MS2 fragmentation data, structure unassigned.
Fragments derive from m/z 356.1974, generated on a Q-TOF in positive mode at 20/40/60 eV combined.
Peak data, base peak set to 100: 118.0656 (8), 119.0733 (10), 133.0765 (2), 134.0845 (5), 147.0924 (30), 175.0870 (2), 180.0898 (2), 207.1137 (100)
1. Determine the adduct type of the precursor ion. [M+H]+
2. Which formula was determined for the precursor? C20H26N3O3+
3. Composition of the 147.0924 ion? C9H11N2+
4. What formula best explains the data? C20H25N3O3
5. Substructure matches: amide; methoxy; aniline nitrogen; benzene ring
6. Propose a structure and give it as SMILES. COCC(=O)Nc1ccc(NC(C)C(=O)Nc2cc(C)ccc2C)cc1
